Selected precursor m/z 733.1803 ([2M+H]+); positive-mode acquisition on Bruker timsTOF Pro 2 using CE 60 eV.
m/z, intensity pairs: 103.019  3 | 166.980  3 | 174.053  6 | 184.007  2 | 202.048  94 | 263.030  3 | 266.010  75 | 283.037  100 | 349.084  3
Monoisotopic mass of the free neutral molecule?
366.0861
Elemental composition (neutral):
C14H17F3N2O4S
Annotated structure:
O=C(NCC(F)(F)F)c1cccc(S(=O)(=O)NC2(CO)CCC2)c1
